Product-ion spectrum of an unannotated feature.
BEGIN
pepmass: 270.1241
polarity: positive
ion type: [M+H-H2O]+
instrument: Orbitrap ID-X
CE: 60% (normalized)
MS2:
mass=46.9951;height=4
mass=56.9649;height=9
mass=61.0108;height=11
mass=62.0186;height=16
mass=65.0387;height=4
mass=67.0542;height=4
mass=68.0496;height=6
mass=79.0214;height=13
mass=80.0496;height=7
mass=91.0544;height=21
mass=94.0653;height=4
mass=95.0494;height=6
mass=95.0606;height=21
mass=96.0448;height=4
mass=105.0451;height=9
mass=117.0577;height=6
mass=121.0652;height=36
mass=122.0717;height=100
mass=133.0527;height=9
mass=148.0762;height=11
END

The [M+H-H2O]+ assignment implies a neutral mass of 270.1241 + 17.0033 = 287.1274 Da.
Filtering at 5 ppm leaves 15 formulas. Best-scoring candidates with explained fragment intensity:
C15H17N3O3 +1.4 ppm, 82%
C12H18FN3O4 -2.6 ppm, 82%
C9H18N7O2P +5.0 ppm, 82%
Candidate C15H17N3O3 preferred (+1.4 ppm, RDBE 9); candidates such as C12H18FN3O4 achieve the same coverage only with more heteroatom kinds.
Annotated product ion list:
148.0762 C9H10NO+, loss of C6H6N2O
122.0717 C6H8N3+, loss of C9H8O2
121.0652 C8H9O+, loss of C7H7N3O
95.0606 C5H7N2+, loss of C10H9NO2
91.0544 C7H7+, loss of C8H9N3O2; benzyl/tropylium
The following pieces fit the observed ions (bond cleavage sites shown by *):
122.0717 *N1CCc2cn[nH]c2C1
121.0652 *C(*)c1cccc(OC)c1
Result: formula C15H17N3O3, SMILES COc1cccc(C(O)C(=O)N2CCc3cn[nH]c3C2)c1
